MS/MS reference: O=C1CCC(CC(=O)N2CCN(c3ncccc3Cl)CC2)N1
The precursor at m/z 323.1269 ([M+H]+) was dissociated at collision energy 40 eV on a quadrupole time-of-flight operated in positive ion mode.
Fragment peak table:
[84.0451, 22] [112.0765, 3] [155.0374, 100] [196.0651, 2] [197.0484, 5]
[198.0800, 37] [240.0908, 2]
